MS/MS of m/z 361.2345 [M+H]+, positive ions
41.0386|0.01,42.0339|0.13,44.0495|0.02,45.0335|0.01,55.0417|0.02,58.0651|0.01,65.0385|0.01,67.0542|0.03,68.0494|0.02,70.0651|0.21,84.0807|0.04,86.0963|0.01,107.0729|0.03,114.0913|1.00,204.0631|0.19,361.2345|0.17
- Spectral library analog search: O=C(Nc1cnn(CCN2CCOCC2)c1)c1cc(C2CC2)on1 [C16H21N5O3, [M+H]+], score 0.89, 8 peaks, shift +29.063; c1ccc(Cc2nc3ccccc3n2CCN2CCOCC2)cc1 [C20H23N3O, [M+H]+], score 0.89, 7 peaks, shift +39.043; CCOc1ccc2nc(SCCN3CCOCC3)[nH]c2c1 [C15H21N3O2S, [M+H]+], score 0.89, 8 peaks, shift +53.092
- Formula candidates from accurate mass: C18H28N6O2 (-0.4 ppm), C20H31F3O2 (-1.1 ppm), C15H32ClF3N4 (+1.3 ppm), C15H29FN6O3 (-3.6 ppm); 13 CHNOPSFCl formulas within 5 ppm
- Neutral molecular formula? C18H28N6O2
- Formula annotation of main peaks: 114.0913 C6H12NO+, 84.0807 C5H10N+, 70.0651 C4H8N+, 42.0339 C2H4N+
- What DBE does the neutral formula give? 8
- Top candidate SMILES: n1cc(NC(=O)c2cn(C)nc2C(C)(C)C)cn1CCN1CCOCC1
- Common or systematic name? 3-tert-butyl-1-methyl-N-{1-[2-(morpholin-4-yl)ethyl]-1H-pyrazol-4-yl}-1H-pyrazole-4-carboxamide
- Instrument: Orbitrap ID-X, MSn scans merged into one pseudo-MS2
- Which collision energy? NCE 20/30/40/60 merged
